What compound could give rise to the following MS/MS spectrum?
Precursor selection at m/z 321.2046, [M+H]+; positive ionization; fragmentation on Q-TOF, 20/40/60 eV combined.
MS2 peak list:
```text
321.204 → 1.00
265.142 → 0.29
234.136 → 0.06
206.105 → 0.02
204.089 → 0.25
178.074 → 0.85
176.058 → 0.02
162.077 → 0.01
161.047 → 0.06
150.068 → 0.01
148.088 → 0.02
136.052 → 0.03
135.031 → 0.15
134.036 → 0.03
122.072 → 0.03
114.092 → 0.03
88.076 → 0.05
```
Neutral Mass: 320.1961
Precursor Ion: C15H25N6O2+
Fragments: 265.142 C11H17N6O2+; 234.136 C11H16N5O+; 204.089 C9H10N5O+; 178.074 C7H8N5O+; 161.047 C7H5N4O+; 135.031 C5H3N4O+; 88.076 C4H10NO+
Neutral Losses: C4H8 (butene) to 265.142
Formula: C15H24N6O2
Groups: alcohol, tertiary amine, piperazine, pyrazole, pyrimidine
Smiles: c1(=O)[nH]c(N2CCN(CCO)CC2)nc2c1cnn2C(C)(C)C
Name: 1-tert-butyl-6-[4-(2-hydroxyethyl)piperazin-1-yl]-1H,4H,5H-pyrazolo[3,4-d]pyrimidin-4-one
